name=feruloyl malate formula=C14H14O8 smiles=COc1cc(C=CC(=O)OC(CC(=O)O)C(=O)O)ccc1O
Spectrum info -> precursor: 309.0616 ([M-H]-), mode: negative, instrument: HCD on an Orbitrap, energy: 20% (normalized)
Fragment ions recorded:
193.0502:100[C10H9O4-] 149.0606:3[C9H9O2-] 134.0372:5[C8H6O2-] 133.0141:22[C4H5O5-] 115.0035:7[C4H3O4-] 71.0135:8[C3H3O2-]
